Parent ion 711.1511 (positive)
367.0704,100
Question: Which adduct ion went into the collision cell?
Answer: [2M+Na]+
Question: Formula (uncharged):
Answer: C15H15F3N2O2S
Question: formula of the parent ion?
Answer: C30H30F6N4NaO4S2+
Question: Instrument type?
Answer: Bruker timsTOF Pro 2
Question: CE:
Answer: 40 eV
Question: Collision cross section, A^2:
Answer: 246.6
